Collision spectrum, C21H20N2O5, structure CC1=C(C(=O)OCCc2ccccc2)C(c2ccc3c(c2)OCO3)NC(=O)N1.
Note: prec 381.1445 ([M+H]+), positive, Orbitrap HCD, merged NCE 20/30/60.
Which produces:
381.1447 16 C21H21N2O5+
338.1392 8 C20H20NO4+
303.1017 3 C20H15O3+
259.1081 5 C14H15N2O3+
216.0657 20 C12H10NO3+
199.0387 10 C12H7O3+
188.0703 8 C11H10NO2+
176.0341 7 C9H6NO3+
175.0389 13
173.0594 2 C11H9O2+
150.0547 4 C8H8NO2+
105.0695 100 C8H9+
103.0538 6 C8H7+
95.0489 3 C6H7O+
79.0538 8 C6H7+
